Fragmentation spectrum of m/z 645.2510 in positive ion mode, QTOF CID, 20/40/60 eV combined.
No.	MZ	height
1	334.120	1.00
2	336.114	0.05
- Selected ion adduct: [2M+Na]+
- Which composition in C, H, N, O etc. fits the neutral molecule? C14H21N3O3S
